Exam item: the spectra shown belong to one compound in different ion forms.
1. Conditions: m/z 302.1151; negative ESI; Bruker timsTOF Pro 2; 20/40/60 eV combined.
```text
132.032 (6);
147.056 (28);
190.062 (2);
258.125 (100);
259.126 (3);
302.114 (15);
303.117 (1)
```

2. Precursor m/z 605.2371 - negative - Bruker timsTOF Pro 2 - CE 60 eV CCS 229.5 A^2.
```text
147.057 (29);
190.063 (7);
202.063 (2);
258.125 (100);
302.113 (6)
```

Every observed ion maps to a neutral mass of 303.1224 from 302.1151 as [M-H]-, 303.1222 from 605.2371 as [2M-H]-.
Q: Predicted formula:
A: C15H17N3O4
Q: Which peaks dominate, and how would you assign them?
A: from the [M-H]- precursor, 258.125 C14H16N3O2-, 147.056 C8H7N2O-
Q: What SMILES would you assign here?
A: Cn1c(=O)[nH]c2ccc(C(=O)N3CCCC3CC(=O)O)cc21
